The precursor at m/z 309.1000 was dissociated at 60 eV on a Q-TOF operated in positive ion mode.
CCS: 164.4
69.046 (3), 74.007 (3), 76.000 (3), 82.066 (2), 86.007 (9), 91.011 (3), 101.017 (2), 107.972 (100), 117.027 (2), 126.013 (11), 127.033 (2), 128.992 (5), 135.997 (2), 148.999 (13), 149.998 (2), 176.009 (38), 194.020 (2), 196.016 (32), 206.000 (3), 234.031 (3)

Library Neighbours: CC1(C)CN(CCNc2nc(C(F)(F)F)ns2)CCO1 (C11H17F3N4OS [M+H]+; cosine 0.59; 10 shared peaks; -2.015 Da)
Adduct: [M+H]+
Neutral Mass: 308.0919
Candidate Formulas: C12H21Cl2F3O (+1.8 ppm), C11H15F3N4OS (+2.8 ppm), C13H21FO3S2 (+3.6 ppm), C15H17ClF4 (-9.0 ppm); 53 CHNOPSFCl formulas within 10 ppm
Formula: C11H15F3N4OS
Fragments: 196.016 C5H5F3N3S+, 176.009 C5H4F2N3S+
Groups: lactam; piperazine; trifluoromethyl
Name: 3-(2-methylpropyl)-4-[3-(trifluoromethyl)-1,2,4-thiadiazol-5-yl]piperazin-2-one
Smiles: CC(C)CC1C(=O)NCCN1c1nc(C(F)(F)F)ns1
